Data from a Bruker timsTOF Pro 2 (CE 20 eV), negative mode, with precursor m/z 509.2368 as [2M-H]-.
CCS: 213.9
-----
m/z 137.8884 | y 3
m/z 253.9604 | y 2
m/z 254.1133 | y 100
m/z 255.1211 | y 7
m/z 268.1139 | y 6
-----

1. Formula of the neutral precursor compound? C11H17N3O4
2. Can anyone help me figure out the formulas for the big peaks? 254.1133 C11H16N3O4-
